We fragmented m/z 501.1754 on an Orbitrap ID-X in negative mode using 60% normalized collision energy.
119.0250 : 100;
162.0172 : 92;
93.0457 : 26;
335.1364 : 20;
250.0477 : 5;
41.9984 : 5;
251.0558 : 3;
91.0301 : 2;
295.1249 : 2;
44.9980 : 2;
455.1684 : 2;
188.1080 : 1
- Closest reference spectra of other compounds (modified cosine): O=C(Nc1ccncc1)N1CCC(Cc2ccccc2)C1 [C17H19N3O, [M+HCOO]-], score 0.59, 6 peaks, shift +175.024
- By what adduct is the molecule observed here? [M+HCOO]-
- Assigned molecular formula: C24H23F3N4O2
- Top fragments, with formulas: 162.0172 C6H3F3NO-, 119.0250 C6H3N2O-, 93.0457 C5H5N2-, 41.9984 CNO-
- Identify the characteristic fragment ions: 41.9984 = cyanate
- Which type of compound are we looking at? Organoheterocyclic compounds > Piperidines > Benzylpiperidines
- Contained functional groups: urea; benzene ring; pyridine; piperidine; trifluoromethyl
- Best-matching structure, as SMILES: O=C(Nc1cccnc1)N1CCC(Cc2cccc(Oc3ccc(C(F)(F)F)cn3)c2)CC1
